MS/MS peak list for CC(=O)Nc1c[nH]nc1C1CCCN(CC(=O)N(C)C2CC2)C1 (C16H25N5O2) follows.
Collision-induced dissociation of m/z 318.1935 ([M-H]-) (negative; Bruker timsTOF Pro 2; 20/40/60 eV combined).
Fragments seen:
150.0669|2% [C7H8N3O-]  162.0679|8%  190.0948|5%  192.1130|6% [C10H14N3O-]  219.1260|82%  247.1305|3%  318.1926|100% [C16H24N5O2-]
